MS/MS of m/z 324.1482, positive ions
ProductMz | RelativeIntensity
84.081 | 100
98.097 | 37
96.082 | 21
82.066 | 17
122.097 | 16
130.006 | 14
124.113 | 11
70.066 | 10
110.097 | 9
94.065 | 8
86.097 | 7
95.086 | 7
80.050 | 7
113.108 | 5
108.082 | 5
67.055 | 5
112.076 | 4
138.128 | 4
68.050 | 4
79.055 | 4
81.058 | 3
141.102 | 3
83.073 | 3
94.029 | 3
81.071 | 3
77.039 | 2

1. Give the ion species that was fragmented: [M+H]+
2. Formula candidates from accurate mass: C16H22ClN3O2 (+2.7 ppm), C11H23Cl2N7 (+5.3 ppm), C13H22FNO7 (+9.0 ppm); 36 CHNOPSFCl formulas within 10 ppm
3. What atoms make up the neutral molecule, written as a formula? C16H22ClN3O2
4. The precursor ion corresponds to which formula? C16H23ClN3O2+
5. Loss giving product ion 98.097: C10H11ClN2O2
6. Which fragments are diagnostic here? 84.081 = tetrahydropyridinium (piperidine type)
7. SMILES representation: O=C1NCCCCC1N1CCC(Oc2cncc(Cl)c2)CC1
8. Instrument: Bruker timsTOF Pro 2
9. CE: 60 eV
10. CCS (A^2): 182.2
